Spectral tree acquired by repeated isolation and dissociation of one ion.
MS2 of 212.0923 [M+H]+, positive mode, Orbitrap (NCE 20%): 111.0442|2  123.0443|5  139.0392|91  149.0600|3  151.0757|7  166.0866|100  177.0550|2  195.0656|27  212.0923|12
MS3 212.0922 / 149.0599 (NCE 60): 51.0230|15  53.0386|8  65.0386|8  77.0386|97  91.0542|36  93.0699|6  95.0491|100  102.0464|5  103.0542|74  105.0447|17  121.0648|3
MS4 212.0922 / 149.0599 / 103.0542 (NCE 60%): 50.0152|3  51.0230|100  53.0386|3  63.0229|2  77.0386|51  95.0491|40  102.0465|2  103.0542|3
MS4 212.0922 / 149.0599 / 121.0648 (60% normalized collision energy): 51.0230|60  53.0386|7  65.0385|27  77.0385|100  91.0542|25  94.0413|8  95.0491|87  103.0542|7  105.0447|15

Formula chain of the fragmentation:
C10H14NO4+, minus CH5NO2 gives C9H9O2+, minus CH2O2 gives C8H7+
C10H14NO4+, minus CH5NO2 gives C9H9O2+, minus CO gives C8H9O+
{"formula": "C10H13NO4", "class": "Phenylpropanoids and polyketides / Phenylpropanoic acids", "smiles": "CC(N)(Cc1ccc(O)c(O)c1)C(=O)O", "name": "methyldopa"}
